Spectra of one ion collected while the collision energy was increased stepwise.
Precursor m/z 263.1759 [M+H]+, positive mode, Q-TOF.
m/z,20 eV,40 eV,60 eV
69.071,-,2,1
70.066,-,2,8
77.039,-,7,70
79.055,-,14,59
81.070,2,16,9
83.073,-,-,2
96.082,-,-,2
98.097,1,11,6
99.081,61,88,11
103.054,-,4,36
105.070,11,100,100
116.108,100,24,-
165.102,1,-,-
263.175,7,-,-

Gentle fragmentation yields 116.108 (C6H14NO+) as the main ion, while stronger fragmentation makes 105.070 (C8H9+) the main ion.
formula: C15H22N2O2
smiles: Cc1ccc(CNC(=O)NC(C)C2CCCO2)cc1
